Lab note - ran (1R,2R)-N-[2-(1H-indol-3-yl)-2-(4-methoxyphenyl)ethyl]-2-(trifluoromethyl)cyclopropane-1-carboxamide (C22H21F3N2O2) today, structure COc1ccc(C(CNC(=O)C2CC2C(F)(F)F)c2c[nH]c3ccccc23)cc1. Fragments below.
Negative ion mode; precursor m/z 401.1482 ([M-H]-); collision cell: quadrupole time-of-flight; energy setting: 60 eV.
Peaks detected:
m/z (Th)	I	Annotation
92.0144	199
112.0205	226	C5H3FNO-
116.0508	30	C8H6N-
220.0767	999	C15H10NO-
CCS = 198.6
